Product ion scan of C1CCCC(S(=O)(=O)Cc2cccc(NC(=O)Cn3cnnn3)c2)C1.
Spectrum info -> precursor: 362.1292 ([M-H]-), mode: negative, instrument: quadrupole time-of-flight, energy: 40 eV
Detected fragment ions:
# HIGH, above 30% of base peak
187.075
# MID, 5-30%
105.058 [C7H7N-]; 147.048 [C6H11O2S-]; 252.107 [C13H18NO2S-]
# LOW, below 5%
63.963 [O2S-]; 68.001; 130.054; 132.045 [C8H6NO-]; 188.144; 334.122
CCS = 183.5
